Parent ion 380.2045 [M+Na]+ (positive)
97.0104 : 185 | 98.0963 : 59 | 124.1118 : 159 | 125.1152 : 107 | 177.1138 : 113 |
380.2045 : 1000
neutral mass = 357.2165
candidate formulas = C11H31N7O4S (-1.5 ppm), C19H27N5O2 (-3.3 ppm), C17H26F3N5 (+3.5 ppm); 17 CHNOPSFCl formulas within 5 ppm
formula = C19H27N5O2
rdbe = 9
name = 1-(3-{[(6-tert-butylpyridazin-3-yl)oxy]methyl}pyrrolidin-1-yl)-2-(1H-pyrazol-1-yl)propan-1-one
smiles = CC(C(=O)N1CCC(COc2ccc(C(C)(C)C)nn2)C1)n1cccn1
instrument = Orbitrap ID-X
collision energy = 45% (normalized)
